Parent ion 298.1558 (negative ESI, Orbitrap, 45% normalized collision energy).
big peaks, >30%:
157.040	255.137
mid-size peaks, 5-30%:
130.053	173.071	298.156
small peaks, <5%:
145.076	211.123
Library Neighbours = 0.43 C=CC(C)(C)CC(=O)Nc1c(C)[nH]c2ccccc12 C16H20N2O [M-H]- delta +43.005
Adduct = [M-H]-
Formula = C17H21N3O2
Precursor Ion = C17H20N3O2-
Groups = amide; secondary amine; benzene ring; pyrrolidine
Smiles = Cc1ncc(-c2ccc(NC(=O)CCC3CCNC3)cc2)o1
